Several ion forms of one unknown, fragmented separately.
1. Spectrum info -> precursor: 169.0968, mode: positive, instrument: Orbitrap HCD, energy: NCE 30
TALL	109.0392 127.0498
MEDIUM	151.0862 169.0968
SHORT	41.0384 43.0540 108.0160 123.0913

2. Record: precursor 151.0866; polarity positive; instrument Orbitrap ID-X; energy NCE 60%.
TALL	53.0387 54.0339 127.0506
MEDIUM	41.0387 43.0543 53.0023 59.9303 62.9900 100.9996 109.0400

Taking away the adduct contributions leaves 168.0895 from 169.0968 as [M+H]+; 168.0899 from 151.0866 as [M+H-H2O]+.
1. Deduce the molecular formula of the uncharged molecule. C8H12N2O2
2. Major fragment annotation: from the [M+H]+ precursor, 151.0862 C8H11N2O+, 127.0498 C5H7N2O2+, 109.0392 C5H5N2O+, 43.0540 C3H7+
3. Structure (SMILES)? Cc1cc(C(=O)O)nn1C(C)C
